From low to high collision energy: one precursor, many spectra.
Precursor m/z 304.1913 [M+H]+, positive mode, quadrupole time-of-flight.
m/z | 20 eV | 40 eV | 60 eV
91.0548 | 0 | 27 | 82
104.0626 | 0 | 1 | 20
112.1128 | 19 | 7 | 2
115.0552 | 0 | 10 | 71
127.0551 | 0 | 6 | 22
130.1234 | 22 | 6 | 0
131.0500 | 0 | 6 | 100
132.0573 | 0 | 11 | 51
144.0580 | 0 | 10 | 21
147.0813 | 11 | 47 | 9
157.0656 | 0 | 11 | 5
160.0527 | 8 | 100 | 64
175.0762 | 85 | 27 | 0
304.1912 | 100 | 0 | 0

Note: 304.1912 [C18H26NO3+] is the top peak at low CE, replaced by 131.0500 [C9H7O+] once the energy is high.
Question: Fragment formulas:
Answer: 175.0762 C11H11O2+, 160.0527 C10H8O2+, 157.0656 C11H9O+, 147.0813 C10H11O+, 144.0580 C10H8O+, 132.0573 C9H8O+, 131.0500 C9H7O+, 130.1234 C7H16NO+
Question: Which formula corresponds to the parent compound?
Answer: C18H25NO3
Question: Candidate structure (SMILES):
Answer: COc1ccccc1C1CC1C(=O)N1CC(C)OC(C)(C)C1
